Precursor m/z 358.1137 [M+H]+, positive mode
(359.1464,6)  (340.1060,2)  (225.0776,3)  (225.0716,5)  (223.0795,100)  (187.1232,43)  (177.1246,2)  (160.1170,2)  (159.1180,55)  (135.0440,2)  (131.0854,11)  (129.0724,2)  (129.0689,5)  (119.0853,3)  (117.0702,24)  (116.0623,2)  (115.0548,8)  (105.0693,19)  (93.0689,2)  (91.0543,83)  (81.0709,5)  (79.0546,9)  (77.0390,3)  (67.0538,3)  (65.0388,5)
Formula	C16H23NO4S2
Precursor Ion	C16H24NO4S2+
Groups	sulfone; sulfonamide; benzene ring
Smiles	O=S1(=O)CCC(NS(=O)(=O)c2ccc(C3CCCCC3)cc2)C1
Instrument	Bruker timsTOF Pro 2
Collision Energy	20/40/60 eV combined
Ccs	187.8
